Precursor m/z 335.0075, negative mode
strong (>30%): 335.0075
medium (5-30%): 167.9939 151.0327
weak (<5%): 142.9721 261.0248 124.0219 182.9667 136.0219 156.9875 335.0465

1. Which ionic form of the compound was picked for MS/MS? [M-H]-
2. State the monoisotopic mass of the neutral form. 336.0158
3. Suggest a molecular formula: C15H13ClN2OS2
4. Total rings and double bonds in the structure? 10
5. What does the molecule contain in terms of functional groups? amide; nitrile; thioether; benzene ring; thiophene; aryl chloride
6. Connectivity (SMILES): Cc1sc(NC(=O)CSc2ccc(Cl)cc2)c(C#N)c1C
7. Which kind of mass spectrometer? Orbitrap ID-X
8. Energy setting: NCE 20%
